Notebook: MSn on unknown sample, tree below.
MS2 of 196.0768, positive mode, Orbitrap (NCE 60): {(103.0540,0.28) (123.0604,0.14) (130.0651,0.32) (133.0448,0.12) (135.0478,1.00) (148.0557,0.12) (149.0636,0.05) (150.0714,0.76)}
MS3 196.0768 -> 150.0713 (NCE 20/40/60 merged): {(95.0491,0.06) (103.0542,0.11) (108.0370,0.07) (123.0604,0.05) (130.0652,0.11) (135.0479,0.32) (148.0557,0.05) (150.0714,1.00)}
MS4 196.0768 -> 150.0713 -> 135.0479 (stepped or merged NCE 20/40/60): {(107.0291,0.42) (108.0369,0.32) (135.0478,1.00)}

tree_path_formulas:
C10H11FNO2+ -(CH2O2)-> C9H9FN+ -(CH3)-> C8H6FN+
Q: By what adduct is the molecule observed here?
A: [M+H]+
Q: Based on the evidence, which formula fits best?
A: C10H10FNO2
Q: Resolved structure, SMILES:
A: OC(=O)C1CCNc2cc(F)ccc21
